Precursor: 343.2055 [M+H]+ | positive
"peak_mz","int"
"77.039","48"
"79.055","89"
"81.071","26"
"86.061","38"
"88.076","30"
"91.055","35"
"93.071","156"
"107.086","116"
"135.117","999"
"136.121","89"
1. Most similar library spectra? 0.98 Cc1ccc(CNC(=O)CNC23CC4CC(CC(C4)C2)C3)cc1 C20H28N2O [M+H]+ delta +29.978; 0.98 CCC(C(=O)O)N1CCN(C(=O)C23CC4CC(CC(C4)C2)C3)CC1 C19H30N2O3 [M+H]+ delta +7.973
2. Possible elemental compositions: C17H30N2O3S (+1.5 ppm), C15H27FN6S (-5.8 ppm), C12H28F2N6OS (-9.1 ppm); 36 CHNOPSFCl formulas within 10 ppm
3. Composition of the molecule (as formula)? C17H30N2O3S
4. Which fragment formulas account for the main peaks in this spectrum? 135.117 C10H15+, 107.086 C8H11+, 93.071 C7H9+, 88.076 C4H10NO+, 86.061 C4H8NO+, 79.055 C6H7+
5. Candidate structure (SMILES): CCC(NS(=O)(=O)N1CCOCC1)C12CC3CC(CC(C3)C1)C2
6. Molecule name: N-[1-(adamantan-1-yl)propyl]morpholine-4-sulfonamide
7. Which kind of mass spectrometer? Bruker timsTOF Pro 2
8. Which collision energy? 60 eV
9. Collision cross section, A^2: 176.6
